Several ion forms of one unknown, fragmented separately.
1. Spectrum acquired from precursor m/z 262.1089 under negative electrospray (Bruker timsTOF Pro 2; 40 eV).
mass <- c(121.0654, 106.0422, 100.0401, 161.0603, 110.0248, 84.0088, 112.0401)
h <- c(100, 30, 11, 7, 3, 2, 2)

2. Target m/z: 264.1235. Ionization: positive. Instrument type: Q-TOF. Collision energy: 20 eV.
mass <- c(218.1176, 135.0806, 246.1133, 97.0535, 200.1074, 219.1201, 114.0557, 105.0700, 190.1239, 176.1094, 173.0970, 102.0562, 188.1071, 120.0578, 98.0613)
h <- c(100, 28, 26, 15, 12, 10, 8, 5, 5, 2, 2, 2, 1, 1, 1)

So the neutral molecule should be 263.1162 from 262.1089 as [M-H]-, 263.1162 from 264.1235 as [M+H]+.
1. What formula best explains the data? C14H17NO4
2. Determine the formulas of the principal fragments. from the [M+H]+ precursor, 246.1133 C14H16NO3+, 218.1176 C13H16NO2+, 200.1074 C13H14NO+, 135.0806 C9H11O+, 97.0535 C5H7NO+
3. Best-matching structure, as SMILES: C(Oc1ccccc1CC)C(=O)NC1(C(=O)O)CC1
